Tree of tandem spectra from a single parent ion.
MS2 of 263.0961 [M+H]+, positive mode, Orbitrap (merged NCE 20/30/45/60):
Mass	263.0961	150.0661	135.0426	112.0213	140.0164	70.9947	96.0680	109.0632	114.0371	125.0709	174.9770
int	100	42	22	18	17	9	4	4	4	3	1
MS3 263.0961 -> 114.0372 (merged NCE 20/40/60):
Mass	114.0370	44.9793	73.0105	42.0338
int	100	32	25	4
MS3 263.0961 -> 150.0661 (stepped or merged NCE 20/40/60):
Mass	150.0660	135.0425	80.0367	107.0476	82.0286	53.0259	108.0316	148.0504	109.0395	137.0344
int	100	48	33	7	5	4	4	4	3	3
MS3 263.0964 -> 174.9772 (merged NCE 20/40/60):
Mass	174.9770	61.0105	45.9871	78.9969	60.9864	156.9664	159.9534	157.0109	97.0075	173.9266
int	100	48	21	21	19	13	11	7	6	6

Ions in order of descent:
C12H15N4OS+ -(C7H7N3O)-> C5H8NS+
C12H15N4OS+ -(C5H7NS)-> C7H8N3O+
What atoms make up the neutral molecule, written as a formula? C12H14N4OS
SMILES: O=C(Nc1ccc(NC)nc1)c1sc(C)nc1C
